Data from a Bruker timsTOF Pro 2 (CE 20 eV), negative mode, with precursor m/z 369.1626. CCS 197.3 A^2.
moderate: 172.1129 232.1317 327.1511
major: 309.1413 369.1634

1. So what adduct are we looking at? [M-H]-
2. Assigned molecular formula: C21H23FN2O3
3. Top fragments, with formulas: 327.1511 C19H20FN2O2-, 309.1413 C19H18FN2O-, 172.1129 C12H14N-
4. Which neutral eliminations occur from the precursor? C2H2O (ketene) to 327.1511; C2H4O2 (acetic acid) to 309.1413
5. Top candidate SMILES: CC(=O)OC1CCN(C(C(=O)Nc2ccc(F)cc2)c2ccccc2)CC1
6. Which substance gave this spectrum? 1-{[(4-fluorophenyl)carbamoyl](phenyl)methyl}piperidin-4-yl acetate
